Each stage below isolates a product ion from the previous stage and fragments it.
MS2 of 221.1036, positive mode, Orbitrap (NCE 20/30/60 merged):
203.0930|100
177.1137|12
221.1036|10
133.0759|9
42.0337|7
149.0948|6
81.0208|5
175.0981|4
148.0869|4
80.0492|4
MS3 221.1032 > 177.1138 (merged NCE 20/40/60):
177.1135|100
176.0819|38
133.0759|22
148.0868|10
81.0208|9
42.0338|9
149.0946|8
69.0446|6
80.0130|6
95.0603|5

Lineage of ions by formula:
C10H13N4O2+ -(CO2)-> C9H13N4+
ADDUCT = [M+H]+
FORMULA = C10H12N4O2
SMILES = Cc1nn(C)c(-n2cc(C)cn2)c1C(=O)O
